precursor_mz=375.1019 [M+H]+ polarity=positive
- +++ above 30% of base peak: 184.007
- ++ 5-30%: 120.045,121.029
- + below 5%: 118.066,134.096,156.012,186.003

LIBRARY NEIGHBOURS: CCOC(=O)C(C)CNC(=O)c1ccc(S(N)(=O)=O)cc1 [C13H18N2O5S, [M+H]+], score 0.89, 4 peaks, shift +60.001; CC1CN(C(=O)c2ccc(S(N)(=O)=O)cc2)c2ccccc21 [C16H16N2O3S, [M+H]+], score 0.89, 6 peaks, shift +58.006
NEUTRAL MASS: 374.0936
CANDIDATE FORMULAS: C20H20Cl2N2O (-1.7 ppm), C18H18N2O5S (+2.6 ppm), C21H20F2S2 (-7.6 ppm), C12H23ClN2O7S (+8.5 ppm); 145 CHNOPSFCl formulas within 10 ppm
FORMULA: C18H18N2O5S
FRAGMENTS: 184.007 C7H6NO3S+; 121.029 C7H5O2+; 120.045 C7H6NO+
RDBE: 11
SMILES: NS(=O)(=O)c1ccc(C(=O)OCC(=O)N2CCCc3ccccc32)cc1
NAME: 2-oxo-2-(1,2,3,4-tetrahydroquinolin-1-yl)ethyl 4-sulfamoylbenzoate
INSTRUMENT: Bruker timsTOF Pro 2
COLLISION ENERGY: 40 eV
CCS: 193.8
